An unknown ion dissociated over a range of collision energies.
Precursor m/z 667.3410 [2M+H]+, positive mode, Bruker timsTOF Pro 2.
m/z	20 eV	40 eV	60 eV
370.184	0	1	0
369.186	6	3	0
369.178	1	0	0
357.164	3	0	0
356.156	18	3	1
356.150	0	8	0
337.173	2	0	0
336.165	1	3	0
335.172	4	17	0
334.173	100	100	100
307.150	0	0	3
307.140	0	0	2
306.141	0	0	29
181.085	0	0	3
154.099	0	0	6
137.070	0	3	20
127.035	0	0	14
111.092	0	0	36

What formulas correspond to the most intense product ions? 334.173 C18H22F2N3O+, 306.141 C16H18F2N3O+, 137.070 C7H9N2O+, 127.035 C7H5F2+, 111.092 C6H11N2+. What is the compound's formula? C18H21F2N3O. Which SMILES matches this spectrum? Cc1nn(C)c(C)c1C(=O)NCC1(c2c(F)cccc2F)CCC1.
